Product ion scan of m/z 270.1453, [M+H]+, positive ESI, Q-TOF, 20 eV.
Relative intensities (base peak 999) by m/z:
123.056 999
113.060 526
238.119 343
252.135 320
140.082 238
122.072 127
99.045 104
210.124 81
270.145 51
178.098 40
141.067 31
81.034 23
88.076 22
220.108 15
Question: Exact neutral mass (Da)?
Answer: 269.1376
Question: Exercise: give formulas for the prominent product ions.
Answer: 252.135 C12H18N3O3+; 238.119 C11H16N3O3+; 140.082 C6H10N3O+; 123.056 C6H7N2O+; 113.060 C6H9O2+
Question: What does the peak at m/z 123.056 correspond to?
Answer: C6H7N2O+
Question: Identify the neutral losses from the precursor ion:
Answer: H2O (water) to 252.135, CH4O (methanol) to 238.119
Question: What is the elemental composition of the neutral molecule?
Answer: C12H19N3O4
Question: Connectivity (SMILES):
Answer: COCC(C)(CC(=O)O)NC(=O)c1cc(C)n(C)n1
